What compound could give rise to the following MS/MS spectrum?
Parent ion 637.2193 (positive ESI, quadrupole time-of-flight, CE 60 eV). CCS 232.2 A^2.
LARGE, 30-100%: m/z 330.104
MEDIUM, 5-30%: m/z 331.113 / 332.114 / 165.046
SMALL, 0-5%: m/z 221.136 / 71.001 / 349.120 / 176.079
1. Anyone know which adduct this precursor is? [2M+Na]+
2. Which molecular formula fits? C15H18FN3OS
3. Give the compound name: 1-[1-(4-fluorophenyl)ethyl]-3-methyl-3-[(2-methyl-1,3-thiazol-4-yl)methyl]urea
4. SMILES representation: Cc1nc(CN(C)C(=O)NC(C)c2ccc(F)cc2)cs1
